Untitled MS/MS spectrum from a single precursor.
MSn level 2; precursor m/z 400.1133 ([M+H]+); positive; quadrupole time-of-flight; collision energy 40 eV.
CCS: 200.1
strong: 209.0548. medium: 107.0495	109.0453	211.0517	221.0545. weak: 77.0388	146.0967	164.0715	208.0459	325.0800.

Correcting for [M+H]+, the parent compound comes out at 400.1133 - 1.0073 = 399.1060 Da.
Formula: C20H18FN3O3S, +1.8 ppm, RDBE 13 (one of 167 candidates at 10 ppm).
Fragments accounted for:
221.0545 C11H10FN2S+, loss of C9H9NO3
209.0548 C10H10FN2S+, loss of C10H9NO3
109.0453 C7H6F+, loss of C13H13N3O3S; fluorobenzyl
107.0495 C7H7O+, loss of C13H12FN3O2S
Annotated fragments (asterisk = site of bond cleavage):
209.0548 *Nc1ncc(Cc2ccccc2F)s1
109.0453 *Cc1ccccc1F
107.0495 *COc1ccccc1
The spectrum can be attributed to N-[({5-[(2-fluorophenyl)methyl]-1,3-thiazol-2-yl}carbamoyl)methyl]-2-phenoxyacetamide, C20H18FN3O3S, O=C(COc1ccccc1)NCC(=O)Nc1ncc(Cc2ccccc2F)s1.
